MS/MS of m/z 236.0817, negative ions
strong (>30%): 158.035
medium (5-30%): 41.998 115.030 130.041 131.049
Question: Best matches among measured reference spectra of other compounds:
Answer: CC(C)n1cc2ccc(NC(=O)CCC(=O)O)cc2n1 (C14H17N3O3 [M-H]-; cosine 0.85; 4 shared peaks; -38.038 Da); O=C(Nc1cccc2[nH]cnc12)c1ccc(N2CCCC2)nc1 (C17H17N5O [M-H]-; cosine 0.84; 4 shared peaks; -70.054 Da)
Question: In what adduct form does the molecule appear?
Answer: [M-H]-
Question: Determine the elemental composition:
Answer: C14H11N3O
Question: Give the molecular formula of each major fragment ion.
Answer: 158.035 C8H4N3O-; 131.049 C7H5N3-; 130.041 C7H4N3-; 115.030 C7H3N2-; 41.998 CNO-
Question: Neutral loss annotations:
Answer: C6H6 (benzene) to 158.035
Question: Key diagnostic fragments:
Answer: 41.998 = cyanate
Question: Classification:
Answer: Organoheterocyclic compounds / Pyrrolopyridines
Question: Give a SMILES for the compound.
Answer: O=C(Nc1cc2cc[nH]c2cn1)c1ccccc1
Question: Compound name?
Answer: OAC1
Question: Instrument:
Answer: Orbitrap ID-X
Question: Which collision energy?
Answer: NCE 60
